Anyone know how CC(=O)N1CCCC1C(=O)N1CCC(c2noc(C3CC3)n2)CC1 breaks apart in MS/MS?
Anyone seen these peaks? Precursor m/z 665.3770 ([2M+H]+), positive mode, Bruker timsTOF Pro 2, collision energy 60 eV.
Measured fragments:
70.0660 (19, C4H8N+), 94.0653 (2, C6H8N+), 112.0759 (100, C6H10NO+), 140.0711 (39, C7H10NO2+), 194.1289 (16, C10H16N3O+)
